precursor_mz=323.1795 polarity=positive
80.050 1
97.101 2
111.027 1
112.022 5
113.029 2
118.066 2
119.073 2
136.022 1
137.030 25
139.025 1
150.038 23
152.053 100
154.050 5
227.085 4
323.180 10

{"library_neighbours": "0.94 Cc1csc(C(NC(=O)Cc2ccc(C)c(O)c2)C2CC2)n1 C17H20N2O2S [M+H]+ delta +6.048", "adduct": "[M+H]+", "candidate_formulas": "C17H26N2O2S (+2.2 ppm), C15H28FO4P (+4.0 ppm), C14H25ClF2N4 (-4.2 ppm), C12H27ClN6S (+4.9 ppm); 29 CHNOPSFCl formulas within 10 ppm", "formula": "C17H26N2O2S", "precursor_ion": "C17H27N2O2S+", "fragments": "227.085 C10H15N2O2S+, 152.053 C8H10NS+, 150.038 C8H8NS+, 137.030 C7H7NS+, 112.022 C5H6NS+", "smiles": "Cc1csc(C(NC(=O)COC2CCCC(C)C2)C2CC2)n1", "name": "N-[cyclopropyl(4-methyl-1,3-thiazol-2-yl)methyl]-2-[(3-methylcyclohexyl)oxy]acetamide", "instrument": "Bruker timsTOF Pro 2", "collision_energy": "20/40/60 eV combined", "ccs": "183.3"}
